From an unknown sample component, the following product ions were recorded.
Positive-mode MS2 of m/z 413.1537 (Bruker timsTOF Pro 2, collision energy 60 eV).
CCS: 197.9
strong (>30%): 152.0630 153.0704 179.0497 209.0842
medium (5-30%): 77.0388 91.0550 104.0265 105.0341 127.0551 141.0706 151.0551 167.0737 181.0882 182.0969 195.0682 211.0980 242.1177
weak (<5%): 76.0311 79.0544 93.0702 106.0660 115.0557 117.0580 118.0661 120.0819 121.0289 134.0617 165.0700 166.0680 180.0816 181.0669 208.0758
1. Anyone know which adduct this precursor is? [M+H]+
2. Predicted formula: C22H24N2O4S
3. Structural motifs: amide, alcohol, sulfonamide, benzene ring, pyrrolidine
4. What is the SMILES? CN(C(=O)c1ccc(S(=O)(=O)N2CC3CC4CC3C2C4O)cc1)c1ccccc1
